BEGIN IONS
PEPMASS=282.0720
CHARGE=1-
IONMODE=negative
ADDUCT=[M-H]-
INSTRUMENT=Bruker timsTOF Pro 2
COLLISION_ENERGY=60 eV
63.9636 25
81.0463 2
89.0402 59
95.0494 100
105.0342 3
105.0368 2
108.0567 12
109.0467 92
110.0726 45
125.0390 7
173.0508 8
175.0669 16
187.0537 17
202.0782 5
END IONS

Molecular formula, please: C12H14FN3O2S
Determine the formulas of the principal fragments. 110.0726 C5H8N3-; 109.0467 C7H6F-; 89.0402 C7H5-
Q: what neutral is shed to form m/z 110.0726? C7H5FO2S
Please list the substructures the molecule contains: sulfonamide, benzene ring, pyrazole, aryl fluoride
Molecular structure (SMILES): n1(C)nc(C)cc1NS(=O)(=O)c1ccc(C)c(F)c1
